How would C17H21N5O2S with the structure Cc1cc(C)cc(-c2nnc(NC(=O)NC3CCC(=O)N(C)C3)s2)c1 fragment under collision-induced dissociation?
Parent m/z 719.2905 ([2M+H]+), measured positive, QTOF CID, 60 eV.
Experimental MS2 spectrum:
98.0599 / 0.026
112.0763 / 0.227
129.1027 / 1.000
206.0757 / 0.104
232.0542 / 0.798
Ion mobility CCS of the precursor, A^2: 281.0
